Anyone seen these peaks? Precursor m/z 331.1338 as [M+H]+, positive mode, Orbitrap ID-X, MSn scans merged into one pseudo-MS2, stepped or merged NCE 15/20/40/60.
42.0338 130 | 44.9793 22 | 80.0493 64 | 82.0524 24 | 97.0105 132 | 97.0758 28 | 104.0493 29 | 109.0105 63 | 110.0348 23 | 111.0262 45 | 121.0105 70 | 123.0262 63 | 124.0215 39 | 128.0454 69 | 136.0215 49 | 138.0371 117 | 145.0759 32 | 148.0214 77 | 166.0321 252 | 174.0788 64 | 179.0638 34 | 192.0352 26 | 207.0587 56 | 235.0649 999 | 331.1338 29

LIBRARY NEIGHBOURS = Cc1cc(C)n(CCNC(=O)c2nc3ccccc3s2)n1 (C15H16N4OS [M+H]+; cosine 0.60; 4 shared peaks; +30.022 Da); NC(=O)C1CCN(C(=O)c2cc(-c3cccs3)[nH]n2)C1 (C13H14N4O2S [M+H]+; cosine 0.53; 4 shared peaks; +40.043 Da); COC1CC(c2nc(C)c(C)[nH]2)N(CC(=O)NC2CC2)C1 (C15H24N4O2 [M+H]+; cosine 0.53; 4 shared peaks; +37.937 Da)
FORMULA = C15H18N6OS
PRECURSOR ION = C15H19N6OS+
FRAGMENTS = 235.0649 C10H11N4OS+, 97.0105 C5H5S+, 42.0338 C2H4N+
GROUPS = amide; thiophene; pyrazole
SMILES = Cc1cc(C)n(C(CNC(=O)c2cn(C)nn2)c2cccs2)n1
